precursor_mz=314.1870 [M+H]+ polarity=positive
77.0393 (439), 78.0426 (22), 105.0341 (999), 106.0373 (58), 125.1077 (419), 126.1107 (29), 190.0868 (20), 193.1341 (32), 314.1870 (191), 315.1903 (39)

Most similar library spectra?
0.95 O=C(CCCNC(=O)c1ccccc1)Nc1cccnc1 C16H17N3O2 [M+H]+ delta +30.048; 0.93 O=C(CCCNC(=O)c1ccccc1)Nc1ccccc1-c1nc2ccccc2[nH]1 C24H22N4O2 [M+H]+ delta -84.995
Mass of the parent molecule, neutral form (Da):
313.1790
Based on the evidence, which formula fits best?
C18H23N3O2
Which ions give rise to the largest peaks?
125.1077 C7H13N2+; 105.0341 C7H5O+; 77.0393 C6H5+
Diagnostic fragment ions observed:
105.0341 = benzoyl; 77.0393 = phenyl
Compound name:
N-[3-(3-cyclohexyl-1,2,4-oxadiazol-5-yl)propyl]benzamide
Resolved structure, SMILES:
O=C(NCCCc1nc(C2CCCCC2)no1)c1ccccc1
MS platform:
Bruker timsTOF Pro 2
Collision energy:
20/40/60 eV combined
Collision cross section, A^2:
179.3
